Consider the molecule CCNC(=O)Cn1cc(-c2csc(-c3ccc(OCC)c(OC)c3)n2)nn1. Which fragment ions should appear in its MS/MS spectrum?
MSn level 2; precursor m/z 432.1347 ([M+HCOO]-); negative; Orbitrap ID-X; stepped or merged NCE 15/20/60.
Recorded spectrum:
strong (>30%): 44.9976
medium (5-30%): 110.0067 152.0045 329.0839 358.1230 386.1295 [C18H20N5O3S-]
weak (<5%): 133.0165 148.0400 181.0435
